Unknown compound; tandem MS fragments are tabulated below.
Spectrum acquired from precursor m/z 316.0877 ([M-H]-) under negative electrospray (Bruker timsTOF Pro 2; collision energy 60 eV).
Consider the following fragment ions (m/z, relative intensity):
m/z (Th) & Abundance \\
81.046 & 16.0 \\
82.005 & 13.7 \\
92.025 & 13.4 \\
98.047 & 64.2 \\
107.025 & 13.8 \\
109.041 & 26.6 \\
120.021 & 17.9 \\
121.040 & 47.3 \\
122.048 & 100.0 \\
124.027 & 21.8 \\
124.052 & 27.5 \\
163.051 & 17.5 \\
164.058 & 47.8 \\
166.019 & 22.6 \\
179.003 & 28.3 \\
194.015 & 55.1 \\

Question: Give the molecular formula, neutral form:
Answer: C14H15N5O2S
Question: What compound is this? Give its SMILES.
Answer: COc1cccc(CSCc2cc(=O)n3nc(N)[nH]c3n2)c1
